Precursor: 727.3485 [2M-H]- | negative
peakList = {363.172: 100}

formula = C22H24N2O3
rdbe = 12
instrument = Bruker timsTOF Pro 2
collision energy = 40 eV
ccs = 267.1
